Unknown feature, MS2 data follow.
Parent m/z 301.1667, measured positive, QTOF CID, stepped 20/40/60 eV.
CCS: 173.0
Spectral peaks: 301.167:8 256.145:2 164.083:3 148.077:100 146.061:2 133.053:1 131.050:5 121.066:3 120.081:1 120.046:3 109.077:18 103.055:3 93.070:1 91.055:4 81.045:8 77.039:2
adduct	[M+H]+
neutral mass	300.1586
precursor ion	C16H21N4O2+
fragments	148.077 C9H10NO+; 131.050 C9H7O+; 109.077 C6H9N2+; 91.055 C7H7+; 81.045 C4H5N2+
diagnostic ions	91.055 = benzyl/tropylium
formula	C16H20N4O2
rdbe	9
groups	amide; secondary amine; benzene ring; pyrazole
smiles	C1(C(=O)NCc2ccnn2CC)NCCOc2ccccc21
